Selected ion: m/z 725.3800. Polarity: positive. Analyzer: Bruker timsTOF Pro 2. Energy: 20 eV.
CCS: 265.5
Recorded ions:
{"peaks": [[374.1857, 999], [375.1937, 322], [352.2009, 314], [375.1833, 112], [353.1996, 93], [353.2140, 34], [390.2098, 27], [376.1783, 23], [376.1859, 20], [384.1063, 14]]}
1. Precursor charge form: [2M+Na]+
2. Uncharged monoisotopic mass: 351.1947
3. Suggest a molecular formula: C21H25N3O2
4. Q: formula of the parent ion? C42H50N6NaO4+
